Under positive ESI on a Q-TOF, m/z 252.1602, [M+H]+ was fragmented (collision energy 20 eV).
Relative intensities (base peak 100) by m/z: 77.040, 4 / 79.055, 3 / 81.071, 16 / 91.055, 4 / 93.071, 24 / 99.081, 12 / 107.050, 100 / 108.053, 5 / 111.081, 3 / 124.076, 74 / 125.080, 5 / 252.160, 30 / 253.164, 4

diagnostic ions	91.055 = benzyl/tropylium, 77.040 = phenyl
formula	C14H21NO3
groups	phenol; alcohol; secondary amine; benzene ring
smiles	OCCC1(NCc2cccc(O)c2)CCOCC1
